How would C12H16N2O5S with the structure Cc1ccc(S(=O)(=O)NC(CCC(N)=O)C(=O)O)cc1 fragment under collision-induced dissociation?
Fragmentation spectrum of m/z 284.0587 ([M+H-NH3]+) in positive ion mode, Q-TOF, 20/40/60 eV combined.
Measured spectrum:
m/z (Th): 65.0389 84.0442 91.0544 155.0171
Relative intensity: 6 19 100 32
label: - [C4H6NO+] [C7H7+] [C7H7O2S+]
